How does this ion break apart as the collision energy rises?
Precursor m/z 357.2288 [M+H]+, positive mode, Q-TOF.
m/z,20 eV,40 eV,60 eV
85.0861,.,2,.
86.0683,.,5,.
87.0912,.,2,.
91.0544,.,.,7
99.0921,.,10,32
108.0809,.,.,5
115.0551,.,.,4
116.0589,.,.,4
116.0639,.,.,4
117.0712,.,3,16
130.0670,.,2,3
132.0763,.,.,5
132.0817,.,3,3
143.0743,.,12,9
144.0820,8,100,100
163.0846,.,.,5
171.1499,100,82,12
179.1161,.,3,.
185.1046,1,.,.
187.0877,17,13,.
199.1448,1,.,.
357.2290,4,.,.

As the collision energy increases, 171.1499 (C9H19N2O+) gives way to 144.0820 (C10H10N+) as the dominant ion.
formula: C20H28N4O2
smiles: O=C(NCCc1cc2ccccc2[nH]1)N1CCN(C2CCOCC2)CC1
